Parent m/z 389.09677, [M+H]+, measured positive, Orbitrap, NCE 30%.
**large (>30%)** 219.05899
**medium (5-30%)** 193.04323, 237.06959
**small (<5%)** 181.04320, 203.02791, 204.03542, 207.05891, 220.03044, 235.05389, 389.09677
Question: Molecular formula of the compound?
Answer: C19H17FN2O4S
Question: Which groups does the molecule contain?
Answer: ester, methoxy, aniline nitrogen, benzene ring, thiazole, aryl fluoride
Question: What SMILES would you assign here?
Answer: COc1cccc2sc(N3CC(OC(=O)COc4ccc(F)cc4)C3)nc12
